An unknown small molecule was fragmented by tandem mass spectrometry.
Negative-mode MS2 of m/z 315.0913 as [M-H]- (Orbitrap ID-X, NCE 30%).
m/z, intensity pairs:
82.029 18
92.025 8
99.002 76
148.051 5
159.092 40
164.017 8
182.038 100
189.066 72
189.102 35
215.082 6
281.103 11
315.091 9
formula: C15H16N4O2S
smiles: Cc1ccccc1NC(=O)N1CCN(c2nccs2)C(=O)C1
